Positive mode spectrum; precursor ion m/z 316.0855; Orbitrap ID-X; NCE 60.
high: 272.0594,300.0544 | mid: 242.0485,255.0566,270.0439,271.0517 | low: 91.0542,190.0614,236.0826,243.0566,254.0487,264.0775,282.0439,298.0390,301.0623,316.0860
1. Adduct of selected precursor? [M+H]+
2. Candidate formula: C16H14ClN3O2
3. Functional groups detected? methoxy, aniline nitrogen, benzene ring, pyrimidine, aryl chloride
4. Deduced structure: COc1cc2ncnc(Nc3cccc(Cl)c3)c2cc1OC
5. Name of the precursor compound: Tyrphostin
